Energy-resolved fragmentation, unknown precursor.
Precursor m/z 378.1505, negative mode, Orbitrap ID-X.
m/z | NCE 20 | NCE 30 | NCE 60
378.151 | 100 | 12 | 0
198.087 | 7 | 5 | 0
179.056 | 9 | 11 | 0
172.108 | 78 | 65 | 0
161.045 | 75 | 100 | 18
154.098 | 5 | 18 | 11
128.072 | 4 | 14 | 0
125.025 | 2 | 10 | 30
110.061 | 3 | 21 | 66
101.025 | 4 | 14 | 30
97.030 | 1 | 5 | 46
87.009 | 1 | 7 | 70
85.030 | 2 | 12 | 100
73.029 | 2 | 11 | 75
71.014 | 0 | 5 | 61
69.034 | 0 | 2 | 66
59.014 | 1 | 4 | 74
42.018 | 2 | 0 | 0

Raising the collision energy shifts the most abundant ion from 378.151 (C14H24N3O9-) to 85.030 (C4H5O2-).
Name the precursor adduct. [M-H]-. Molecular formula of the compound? C14H25N3O9. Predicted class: Organic oxygen compounds > Organooxygen compounds > Carbohydrates and carbohydrate conjugates. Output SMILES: O(C1OC(C)C(N=C(N)C(=O)O)CC1N)C1C(O)C(O)C(O)C(O)C1O. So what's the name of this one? Kasuminl.
